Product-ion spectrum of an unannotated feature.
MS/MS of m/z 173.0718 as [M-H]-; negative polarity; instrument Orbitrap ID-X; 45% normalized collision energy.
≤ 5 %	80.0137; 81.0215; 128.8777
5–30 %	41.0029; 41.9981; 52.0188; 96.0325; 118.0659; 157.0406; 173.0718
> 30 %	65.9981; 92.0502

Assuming [M-H]-, subtracting the adduct gives 173.0718 + 1.0073 = 174.0791 Da for the neutral.
Nothing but C10H10N2O fits inside 5 ppm (-1.4 ppm off, RDBE 7).
With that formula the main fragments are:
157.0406 C9H5N2O-, loss of CH4
118.0659 C8H8N-, loss of C2HNO
92.0502 C6H6N-, loss of C4H3NO
65.9981 C3NO-, loss of C7H9N
52.0188 C3H2N-, loss of C7H7NO
41.9981 CNO-, loss of C9H9N; cyanate
41.0029 C2HO-, loss of C8H8N2
Parts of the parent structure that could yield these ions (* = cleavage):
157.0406 *C1=NN(c2ccccc2)C(=O)C1
92.0502 *N(*)c1ccccc1
52.0188 *CC(C)=N*
Annotated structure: edaravone (C10H10N2O), CC1=NN(c2ccccc2)C(=O)C1
From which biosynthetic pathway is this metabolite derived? Alkaloids / Anthranilic acid alkaloids
Natural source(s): Homo sapiens
